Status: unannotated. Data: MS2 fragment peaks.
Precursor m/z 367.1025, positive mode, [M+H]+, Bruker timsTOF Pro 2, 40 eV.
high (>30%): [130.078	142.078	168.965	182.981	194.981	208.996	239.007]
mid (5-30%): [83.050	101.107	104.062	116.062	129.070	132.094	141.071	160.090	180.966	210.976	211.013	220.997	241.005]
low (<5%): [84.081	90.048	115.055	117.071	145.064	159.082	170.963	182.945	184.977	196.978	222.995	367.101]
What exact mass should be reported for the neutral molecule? 366.0943. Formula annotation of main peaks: 239.007 C11H12BrO+; 220.997 C11H10Br+; 208.996 C10H10Br+; 194.981 C9H8Br+; 182.981 C8H8Br+; 168.965 C7H6Br+; 142.078 C11H10+; 130.078 C10H10+. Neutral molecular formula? C17H23BrN2O2. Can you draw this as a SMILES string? NCC1CCN(C(=O)C2(c3cccc(Br)c3)CCOCC2)C1. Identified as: 1-{1-[4-(3-bromophenyl)oxane-4-carbonyl]pyrrolidin-3-yl}methanamine.
